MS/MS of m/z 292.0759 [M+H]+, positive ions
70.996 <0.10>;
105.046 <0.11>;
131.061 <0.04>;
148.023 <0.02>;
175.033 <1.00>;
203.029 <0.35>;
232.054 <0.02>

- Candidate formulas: C10H20ClF2NS2 (-2.6 ppm), C13H13N3O3S (+3.0 ppm), C8H19FNO5PS (-6.6 ppm); 49 CHNOPSFCl formulas within 10 ppm
- Which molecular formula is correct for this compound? C13H13N3O3S
- Can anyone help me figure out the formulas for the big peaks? 203.029 C10H7N2OS+; 175.033 C9H7N2S+
- Compute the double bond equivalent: 9
- Please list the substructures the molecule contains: ester, amide, methoxy, pyridine, thiazole
- Compound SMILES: COC(=O)CNC(=O)Cc1csc(-c2cccnc2)n1
- Instrument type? Bruker timsTOF Pro 2
- Energy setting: 40 eV
- CCS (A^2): 167.0
